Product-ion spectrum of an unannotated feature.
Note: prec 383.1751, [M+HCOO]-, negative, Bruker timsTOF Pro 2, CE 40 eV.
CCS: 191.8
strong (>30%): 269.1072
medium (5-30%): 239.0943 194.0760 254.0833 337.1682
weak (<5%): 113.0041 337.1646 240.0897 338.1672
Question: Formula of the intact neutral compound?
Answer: C16H26N4O2S
Question: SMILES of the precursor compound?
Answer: CSc1nnc(CCCNC(=O)C2(C)COC2)n1C1CCCC1
